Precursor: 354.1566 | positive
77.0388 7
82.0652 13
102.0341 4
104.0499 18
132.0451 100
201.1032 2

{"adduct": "[M+H]+", "neutral_mass": "353.1488", "formula": "C18H19N5O3", "precursor_ion": "C18H20N5O3+", "fragments": "132.0451 C8H6NO+; 104.0499 C7H6N+; 102.0341 C7H4N+; 82.0652 C5H8N+; 77.0388 C6H5+", "groups": "amide, tertiary amine, benzene ring, pyrrolidine", "smiles": "O=C(NC1CC1)c1noc(C2CCCN2Cc2nc3ccccc3o2)n1", "instrument": "Bruker timsTOF Pro 2", "collision_energy": "60 eV", "ccs": "182.6"}
